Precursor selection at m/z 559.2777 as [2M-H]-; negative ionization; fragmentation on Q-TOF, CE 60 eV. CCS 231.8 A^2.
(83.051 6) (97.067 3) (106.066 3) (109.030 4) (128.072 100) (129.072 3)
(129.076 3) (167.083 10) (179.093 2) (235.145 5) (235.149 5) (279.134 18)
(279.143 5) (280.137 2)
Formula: C14H20N2O4
Smiles: Cc1noc(C)c1C(C)C(=O)NC(C)(C(=O)O)C1CC1
Name: 2-cyclopropyl-2-[2-(3,5-dimethyl-1,2-oxazol-4-yl)propanamido]propanoic acid
